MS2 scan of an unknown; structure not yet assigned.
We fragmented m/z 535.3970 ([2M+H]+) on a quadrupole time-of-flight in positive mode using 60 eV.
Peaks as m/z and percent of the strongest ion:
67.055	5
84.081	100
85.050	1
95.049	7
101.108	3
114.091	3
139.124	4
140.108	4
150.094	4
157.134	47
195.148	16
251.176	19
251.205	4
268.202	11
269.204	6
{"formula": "C14H25N3O2", "smiles": "CCC(=O)N1CCCN(C(=O)C2(N)CCCC2)CC1"}
